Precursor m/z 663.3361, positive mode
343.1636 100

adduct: [2M+Na]+
formula: C17H24N2O4
precursor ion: C34H48N4NaO8+
fragments: 343.1636 C17H24N2NaO4+
instrument: Bruker timsTOF Pro 2
collision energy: stepped 20/40/60 eV
ccs: 238.8
